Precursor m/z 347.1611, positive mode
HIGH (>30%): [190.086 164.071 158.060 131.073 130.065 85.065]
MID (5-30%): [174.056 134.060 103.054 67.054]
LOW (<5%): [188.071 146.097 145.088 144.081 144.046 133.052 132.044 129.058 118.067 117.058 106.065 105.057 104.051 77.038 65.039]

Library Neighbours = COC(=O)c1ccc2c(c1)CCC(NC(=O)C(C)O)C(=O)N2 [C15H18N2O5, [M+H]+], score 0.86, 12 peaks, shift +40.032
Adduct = [M+H]+
Formula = C18H22N2O5
Smiles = COC(=O)c1ccc2c(c1)CCC(NC(=O)C1CCCCO1)C(=O)N2
Instrument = Bruker timsTOF Pro 2
Collision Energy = 60 eV
Ccs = 186.3
